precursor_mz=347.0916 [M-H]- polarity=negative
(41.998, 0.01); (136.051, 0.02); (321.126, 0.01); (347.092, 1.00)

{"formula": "C16H17ClN4O3", "smiles": "COc1cc(N2CCN(C(=O)c3cc(O)ccc3Cl)CC2)ncn1", "instrument": "Orbitrap ID-X", "collision_energy": "NCE 20"}
